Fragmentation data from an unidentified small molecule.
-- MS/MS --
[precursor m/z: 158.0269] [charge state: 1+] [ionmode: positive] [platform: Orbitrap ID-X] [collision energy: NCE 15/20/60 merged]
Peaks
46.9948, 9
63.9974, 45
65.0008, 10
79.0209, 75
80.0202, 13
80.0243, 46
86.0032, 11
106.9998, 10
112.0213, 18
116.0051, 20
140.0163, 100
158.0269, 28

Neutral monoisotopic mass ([M+H]+): 158.0269 - 1.0073 = 157.0196 Da
Note: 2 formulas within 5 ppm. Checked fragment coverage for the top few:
C6H7NO2S -0.8 ppm, 72%
C4HF2N5 -2.4 ppm, 18%
m/z 140.0163 unexplained by C4HF2N5; explained by C6H7NO2S as C6H6NOS+.
We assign C6H7NO2S, which fits the MS/MS peaks best (-0.8 ppm; RDBE = 4).
Working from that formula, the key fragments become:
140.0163 C6H6NOS+, loss of water (H2O)
112.0213 C5H6NS+, loss of formic acid (or H2O + CO) (CH2O2)
Fragment-to-structure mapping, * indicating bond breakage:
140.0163 *C(=O)CCc1cscn1
112.0213 *CCc1cscn1
Annotation: O=C(O)CCc1cscn1, C6H7NO2S
